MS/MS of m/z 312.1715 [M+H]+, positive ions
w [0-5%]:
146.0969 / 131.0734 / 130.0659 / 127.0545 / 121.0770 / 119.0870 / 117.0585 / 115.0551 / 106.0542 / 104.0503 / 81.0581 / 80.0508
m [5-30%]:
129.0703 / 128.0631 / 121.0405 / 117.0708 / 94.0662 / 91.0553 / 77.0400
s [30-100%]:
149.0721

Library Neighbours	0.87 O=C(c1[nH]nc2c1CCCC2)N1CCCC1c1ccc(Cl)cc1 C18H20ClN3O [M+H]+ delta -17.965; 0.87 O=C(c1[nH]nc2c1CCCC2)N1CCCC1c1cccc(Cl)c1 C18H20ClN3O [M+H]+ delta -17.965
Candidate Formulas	C11H21N9S (+0.5 ppm), C18H21N3O2 (+2.7 ppm), C13H27FNO4P (-6.3 ppm), C13H19F2N7 (-8.9 ppm); 25 CHNOPSFCl formulas within 10 ppm
Formula	C18H21N3O2
Fragments	149.0721 C8H9N2O+; 129.0703 C10H9+; 128.0631 C10H8+; 121.0405 C6H5N2O+; 91.0553 C7H7+
Smiles	O=C(c1[nH]nc2c1CCCC2)N1CCc2ccccc2C1CO
Instrument	Bruker timsTOF Pro 2
Collision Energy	60 eV
Ccs	175.0
